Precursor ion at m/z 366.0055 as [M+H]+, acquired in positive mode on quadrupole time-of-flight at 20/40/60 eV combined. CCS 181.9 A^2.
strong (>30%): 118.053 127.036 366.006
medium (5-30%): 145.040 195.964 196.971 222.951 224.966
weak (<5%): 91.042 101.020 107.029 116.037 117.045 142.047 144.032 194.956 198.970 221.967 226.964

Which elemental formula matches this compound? C15H10BrF2N3O
Q: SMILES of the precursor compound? c1nc2[nH]cc(C(=O)NCc3cc(F)ccc3F)c2cc1Br
